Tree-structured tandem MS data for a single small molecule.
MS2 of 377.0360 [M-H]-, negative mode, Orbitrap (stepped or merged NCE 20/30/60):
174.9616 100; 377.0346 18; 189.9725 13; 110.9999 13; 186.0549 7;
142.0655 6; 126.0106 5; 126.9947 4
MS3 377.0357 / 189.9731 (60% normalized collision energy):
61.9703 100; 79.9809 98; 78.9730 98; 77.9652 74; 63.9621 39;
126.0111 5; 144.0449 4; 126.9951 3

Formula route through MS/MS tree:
C17H14ClN2O4S-, minus C11H9NO2 gives C6H5ClNO2S-
{"formula": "C17H15ClN2O4S", "smiles": "c1ccc2[nH]cc(CC(NS(=O)(=O)c3ccc(Cl)cc3)C(=O)O)c2c1"}
